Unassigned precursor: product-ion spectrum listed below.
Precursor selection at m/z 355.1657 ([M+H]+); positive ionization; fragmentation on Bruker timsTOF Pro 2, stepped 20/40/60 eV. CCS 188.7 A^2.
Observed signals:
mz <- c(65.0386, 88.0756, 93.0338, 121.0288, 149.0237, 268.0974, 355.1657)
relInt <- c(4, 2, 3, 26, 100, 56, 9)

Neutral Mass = 354.1580
Formula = C20H22N2O4
Rdbe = 11
Smiles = c1(C(=O)O)cccc(C(=O)NCC(c2ccccc2)N2CCOCC2)c1
